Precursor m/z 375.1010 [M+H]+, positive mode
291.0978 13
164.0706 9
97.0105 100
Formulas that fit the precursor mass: C18H18N2O5S (+0.2 ppm), C21H15ClN4O (+0.8 ppm), C10H22N4O7S2 (+2.0 ppm), C14H25F2O3PS2 (-3.6 ppm), C15H16F6O4 (-4.2 ppm); 78 CHNOPSFCl formulas within 5 ppm
What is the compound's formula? C18H18N2O5S
Q: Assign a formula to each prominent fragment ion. 291.0978 C14H15N2O5+, 164.0706 C9H10NO2+, 97.0105 C5H5S+
Which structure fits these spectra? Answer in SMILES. O=C(Nc1ccc2c(c1)OCCO2)C1COCC(=O)N1Cc1cccs1
MS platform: Orbitrap ID-X
Energy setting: NCE 20%
